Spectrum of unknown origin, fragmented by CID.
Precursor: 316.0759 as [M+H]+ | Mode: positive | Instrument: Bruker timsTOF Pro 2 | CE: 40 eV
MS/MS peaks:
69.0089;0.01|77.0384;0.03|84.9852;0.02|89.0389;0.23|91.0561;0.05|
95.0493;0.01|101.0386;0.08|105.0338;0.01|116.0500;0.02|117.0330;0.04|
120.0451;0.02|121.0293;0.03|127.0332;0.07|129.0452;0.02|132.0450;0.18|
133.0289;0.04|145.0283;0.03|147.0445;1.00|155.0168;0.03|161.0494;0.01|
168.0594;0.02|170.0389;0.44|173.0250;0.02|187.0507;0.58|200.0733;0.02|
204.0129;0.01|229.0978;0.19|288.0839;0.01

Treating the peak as [M+H]+ leaves a neutral of 316.0759 - 1.0073 = 315.0686 Da.
How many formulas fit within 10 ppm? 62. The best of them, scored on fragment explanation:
C12H14FN3O4S -0.9 ppm, 100%
C13H18NO4PS -2.5 ppm, 100%
C15H13N3O3S +2.7 ppm, 100%
C11H12F2N5O2P -3.3 ppm, 100%
Tied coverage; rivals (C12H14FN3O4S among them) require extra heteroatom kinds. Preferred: C15H13N3O3S, +2.7 ppm, RDBE 11.
Here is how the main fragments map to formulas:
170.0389 C6H8N3OS+, loss of C9H6O2
147.0445 C9H7O2+, loss of C6H7N3OS
127.0332 C5H7N2S+, loss of C10H7NO3
117.0330 C8H5O+, loss of C7H9N3O2S
101.0386 C8H5+, loss of C7H9N3O3S
Bond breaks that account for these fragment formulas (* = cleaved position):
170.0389 *C(=O)Nc1nnc(C(C)C)s1
147.0445 *c1cc(=O)c2ccccc2o1
127.0332 *c1nnc(C(C)C)s1
Result: 4-oxo-N-[5-(propan-2-yl)-1,3,4-thiadiazol-2-yl]-4H-chromene-2-carboxamide | C15H13N3O3S | CC(C)c1nnc(NC(=O)c2cc(=O)c3ccccc3o2)s1
